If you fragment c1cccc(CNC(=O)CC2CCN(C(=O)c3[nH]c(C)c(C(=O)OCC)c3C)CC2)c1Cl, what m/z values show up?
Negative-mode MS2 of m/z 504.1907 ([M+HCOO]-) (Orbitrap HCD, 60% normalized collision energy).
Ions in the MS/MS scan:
Peak m/z | int
94.0657 | 7
124.0763 | 6
137.0712 | 16
142.0651 | 9
166.0864 | 52
181.0605 | 9
209.0920 | 100
235.1073 | 15
265.1102 | 19
317.1493 | 13
458.1855 | 9
